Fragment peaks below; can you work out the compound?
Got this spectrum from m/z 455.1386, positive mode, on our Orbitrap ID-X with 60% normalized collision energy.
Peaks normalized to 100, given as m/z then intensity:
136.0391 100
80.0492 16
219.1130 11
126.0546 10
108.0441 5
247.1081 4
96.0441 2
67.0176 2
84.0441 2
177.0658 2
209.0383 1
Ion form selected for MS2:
[M+H]+
Based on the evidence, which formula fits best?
C22H22N4O5S
Proposed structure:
C1COc2cc3nc(NC(=O)C4CCCCN4C(=O)c4ccn(C)c(=O)c4)sc3cc2O1
